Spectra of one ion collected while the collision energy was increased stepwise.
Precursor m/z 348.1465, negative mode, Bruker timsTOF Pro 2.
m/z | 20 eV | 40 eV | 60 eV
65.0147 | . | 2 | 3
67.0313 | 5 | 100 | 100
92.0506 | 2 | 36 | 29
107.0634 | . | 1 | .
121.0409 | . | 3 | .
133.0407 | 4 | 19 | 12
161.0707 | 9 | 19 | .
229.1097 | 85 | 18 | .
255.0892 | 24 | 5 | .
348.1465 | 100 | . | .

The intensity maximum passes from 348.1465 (C19H18N5O2-) at low energy to 67.0313 (C3H3N2-) at high energy.
1. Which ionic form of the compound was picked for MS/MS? [M-H]-
2. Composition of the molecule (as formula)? C19H19N5O2
3. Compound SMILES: O=C(CCn1cccn1)Nc1ccc(NC(=O)Nc2ccccc2)cc1
